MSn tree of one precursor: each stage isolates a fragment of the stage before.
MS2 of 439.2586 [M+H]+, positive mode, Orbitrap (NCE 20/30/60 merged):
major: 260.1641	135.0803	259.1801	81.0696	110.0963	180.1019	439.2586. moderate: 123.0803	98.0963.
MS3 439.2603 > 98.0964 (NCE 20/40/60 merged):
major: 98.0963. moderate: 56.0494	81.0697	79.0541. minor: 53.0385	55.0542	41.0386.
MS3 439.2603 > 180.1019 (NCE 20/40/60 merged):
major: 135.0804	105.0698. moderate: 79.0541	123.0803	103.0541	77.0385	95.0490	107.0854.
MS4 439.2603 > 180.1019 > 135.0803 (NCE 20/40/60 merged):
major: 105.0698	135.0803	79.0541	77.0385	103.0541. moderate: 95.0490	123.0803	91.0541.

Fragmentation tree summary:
C26H35N2O4+ -(C20H23NO4)-> C6H12N+
C26H35N2O4+ -(C16H21NO2)-> C10H14NO2+ -(CH3NO)-> C9H11O+
{"formula": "C26H34N2O4", "smiles": "N(C(=O)COc1cc(C)ccc1C)C1CCCCC1NC(=O)COc1cc(C)ccc1C"}
